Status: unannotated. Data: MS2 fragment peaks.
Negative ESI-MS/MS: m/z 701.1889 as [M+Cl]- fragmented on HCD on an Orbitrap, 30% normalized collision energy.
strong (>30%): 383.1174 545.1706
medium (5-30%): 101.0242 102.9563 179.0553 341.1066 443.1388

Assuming [M+Cl]-, what neutral mass results? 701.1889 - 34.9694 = 666.2195 Da.
Formula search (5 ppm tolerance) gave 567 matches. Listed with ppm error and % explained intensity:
C34H34N8O3S2 0.0 ppm, 92%
C36H37F2O8P +0.1 ppm, 92%
C37H37ClF2O7 -0.1 ppm, 92%
C28H42O16S +0.2 ppm, 92%
C24H42O21 -3.5 ppm, 92%
Equal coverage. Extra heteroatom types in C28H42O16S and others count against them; C24H42O21 stands (-3.5 ppm, RDBE 4).
What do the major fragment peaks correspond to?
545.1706 C20H33O17-, loss of C4H9ClO4
443.1388 C16H27O14-, loss of C8H15ClO7
383.1174 C14H23O12-, loss of C10H19ClO9
341.1066 C12H21O11-, loss of C12H21ClO10
179.0553 C6H11O6-, loss of C18H31ClO15
The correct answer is Isomaltotetraose, C24H42O21, SMILES OCC1OC(OCC2OC(OCC3OC(OCC4OC(O)C(O)C(O)C4O)C(O)C(O)C3O)C(O)C(O)C2O)C(O)C(O)C1O.
